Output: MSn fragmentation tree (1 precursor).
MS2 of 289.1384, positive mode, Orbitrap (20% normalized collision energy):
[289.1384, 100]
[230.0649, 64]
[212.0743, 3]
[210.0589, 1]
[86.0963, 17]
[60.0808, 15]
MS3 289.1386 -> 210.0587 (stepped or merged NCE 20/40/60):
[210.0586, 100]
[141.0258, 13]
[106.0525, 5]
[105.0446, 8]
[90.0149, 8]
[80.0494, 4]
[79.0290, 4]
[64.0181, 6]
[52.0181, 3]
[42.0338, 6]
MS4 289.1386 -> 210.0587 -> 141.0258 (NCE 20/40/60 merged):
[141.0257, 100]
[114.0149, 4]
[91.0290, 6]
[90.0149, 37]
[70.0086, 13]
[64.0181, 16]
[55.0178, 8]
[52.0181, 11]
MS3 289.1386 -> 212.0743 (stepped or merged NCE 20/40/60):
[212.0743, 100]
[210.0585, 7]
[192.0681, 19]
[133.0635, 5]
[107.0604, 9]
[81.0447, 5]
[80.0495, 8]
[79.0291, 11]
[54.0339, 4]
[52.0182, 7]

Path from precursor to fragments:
C11H16F3N6+ -(C3H10FN)-> C8H6F2N5+
C11H16F3N6+ -(C3H8FN)-> C8H8F2N5+
adduct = [M+H]+
formula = C11H15F3N6
smiles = CCN(C)CCNc1ccc2nnc(C(F)(F)F)n2n1
